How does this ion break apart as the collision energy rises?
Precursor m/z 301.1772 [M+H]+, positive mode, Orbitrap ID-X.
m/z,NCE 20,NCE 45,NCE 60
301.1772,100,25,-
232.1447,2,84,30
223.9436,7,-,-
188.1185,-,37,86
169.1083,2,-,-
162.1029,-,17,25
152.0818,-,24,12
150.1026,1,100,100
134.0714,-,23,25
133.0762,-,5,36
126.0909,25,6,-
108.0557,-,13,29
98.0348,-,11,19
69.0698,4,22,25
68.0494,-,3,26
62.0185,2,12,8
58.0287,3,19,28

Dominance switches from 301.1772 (C15H21N6O+) to 150.1026 (C8H12N3+) across the collision energy range.
{"fragments": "232.1447 C13H18N3O+, 188.1185 C11H14N3+, 162.1029 C9H12N3+, 152.0818 C7H10N3O+, 150.1026 C8H12N3+, 134.0714 C7H8N3+, 133.0762 C8H9N2+, 108.0557 C5H6N3+", "formula": "C15H20N6O", "smiles": "Cc1cc(NCC2CCC(c3ncn[nH]3)O2)nc(C2CC2)n1"}
